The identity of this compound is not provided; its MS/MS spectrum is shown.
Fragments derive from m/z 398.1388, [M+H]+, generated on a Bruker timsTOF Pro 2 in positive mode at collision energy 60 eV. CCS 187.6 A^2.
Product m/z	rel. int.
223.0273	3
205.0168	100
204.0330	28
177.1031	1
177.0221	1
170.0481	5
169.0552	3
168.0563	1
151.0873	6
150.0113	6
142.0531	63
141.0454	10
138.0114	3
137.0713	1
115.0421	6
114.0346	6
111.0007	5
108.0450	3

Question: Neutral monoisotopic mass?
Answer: 397.1306
Question: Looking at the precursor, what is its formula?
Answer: C20H21ClN5O2+
Question: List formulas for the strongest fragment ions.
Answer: 205.0168 C10H6ClN2O+; 204.0330 C10H7ClN3+; 142.0531 C9H6N2+
Question: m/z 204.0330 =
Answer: C10H7ClN3+
Question: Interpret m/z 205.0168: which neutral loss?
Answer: C10H15N3O
Question: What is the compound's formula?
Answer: C20H20ClN5O2
Question: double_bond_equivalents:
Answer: 13
Question: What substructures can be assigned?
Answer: amide, methoxy, aniline nitrogen, benzene ring, pyridine, piperazine, pyrazole
Question: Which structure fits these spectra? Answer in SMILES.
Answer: c1c(OC)ccnc1N1CCN(C(=O)c2ccn(-c3ccccc3Cl)n2)CC1
